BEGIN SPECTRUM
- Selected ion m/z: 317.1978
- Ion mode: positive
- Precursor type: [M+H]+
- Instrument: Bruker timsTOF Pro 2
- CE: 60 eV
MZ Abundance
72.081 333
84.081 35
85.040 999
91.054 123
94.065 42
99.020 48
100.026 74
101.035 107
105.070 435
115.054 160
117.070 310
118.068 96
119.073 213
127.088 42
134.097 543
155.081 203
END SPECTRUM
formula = C17H24N4O2
smiles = CC(C)(CNC(=O)C1CNC(=O)N1)N1CCc2ccccc2C1
name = N-[2-methyl-2-(1,2,3,4-tetrahydroisoquinolin-2-yl)propyl]-2-oxoimidazolidine-4-carboxamide
